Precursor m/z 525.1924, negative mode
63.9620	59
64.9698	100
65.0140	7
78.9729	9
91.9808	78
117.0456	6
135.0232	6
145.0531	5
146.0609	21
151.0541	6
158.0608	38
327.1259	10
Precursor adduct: [M+HCOO]-. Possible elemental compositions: C24H28N6O3S (-0.3 ppm), C24H33F5S2 (-0.4 ppm), C22H38FO4PS2 (+1.8 ppm); 141 CHNOPSFCl formulas within 5 ppm. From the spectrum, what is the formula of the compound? C24H28N6O3S. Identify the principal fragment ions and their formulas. 327.1259 C20H15N4O-; 146.0609 C9H8NO-; 91.9808 CH2NO2S-; 64.9698 HO2S-; 63.9620 O2S-. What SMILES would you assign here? c1(CS(=O)(=O)NCCN(C)C)cccc(Nc2nccc(Oc3ccc4[nH]c(C)cc4c3)n2)c1. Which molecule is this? Sulfatinib. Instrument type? Orbitrap ID-X. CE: 60% (normalized).
